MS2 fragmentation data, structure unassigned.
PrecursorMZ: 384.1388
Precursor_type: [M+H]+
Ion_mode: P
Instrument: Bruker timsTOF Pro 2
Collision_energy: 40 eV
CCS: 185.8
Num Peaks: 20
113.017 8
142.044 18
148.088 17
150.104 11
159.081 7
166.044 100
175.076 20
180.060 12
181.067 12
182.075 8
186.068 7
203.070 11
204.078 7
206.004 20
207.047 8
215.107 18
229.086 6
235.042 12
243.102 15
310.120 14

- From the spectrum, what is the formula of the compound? C20H21N3O3S
- What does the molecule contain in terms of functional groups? phenol, thioether, benzene ring
- SMILES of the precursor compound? O=c1cc(CSc2nnc(C3CC3)n2CC=C)c2cc(CC)c(O)cc2o1
